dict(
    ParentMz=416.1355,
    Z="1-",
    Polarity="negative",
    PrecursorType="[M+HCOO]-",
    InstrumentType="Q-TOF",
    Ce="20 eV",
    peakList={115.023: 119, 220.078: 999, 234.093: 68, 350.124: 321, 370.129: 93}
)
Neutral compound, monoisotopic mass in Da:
371.1367
Based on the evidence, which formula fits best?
C18H23F2NO3S
Write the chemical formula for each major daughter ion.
370.129 C18H22F2NO3S-, 220.078 C12H11FNO2-, 115.023 C5H7OS-
What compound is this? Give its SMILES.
O=C(NCC1(O)CCSCC1)C1(c2ccc(F)cc2F)CCOCC1
What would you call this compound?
4-(2,4-difluorophenyl)-N-[(4-hydroxythian-4-yl)methyl]oxane-4-carboxamide
